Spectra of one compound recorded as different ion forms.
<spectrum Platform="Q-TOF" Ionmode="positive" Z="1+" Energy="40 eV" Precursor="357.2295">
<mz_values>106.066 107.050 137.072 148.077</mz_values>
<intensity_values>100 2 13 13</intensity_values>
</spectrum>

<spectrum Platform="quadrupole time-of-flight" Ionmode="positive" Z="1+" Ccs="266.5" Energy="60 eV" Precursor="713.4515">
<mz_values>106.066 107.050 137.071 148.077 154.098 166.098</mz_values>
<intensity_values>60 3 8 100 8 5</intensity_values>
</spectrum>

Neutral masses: 356.2222 from 357.2295 as [M+H]+, 356.2221 from 713.4515 as [2M+H]+.
Formula: C20H28N4O2
Fragments: from the [2M+H]+ precursor, 166.098 C8H12N3O+, 154.098 C7H12N3O+, 148.077 C9H10NO+, 137.071 C7H9N2O+, 106.066 C7H8N+
Name: 1-tert-butyl-N-[(4-acetamidophenyl)methyl]-5-(propan-2-yl)-1H-pyrazole-3-carboxamide
Smiles: CC(=O)Nc1ccc(CNC(=O)c2cc(C(C)C)n(C(C)(C)C)n2)cc1
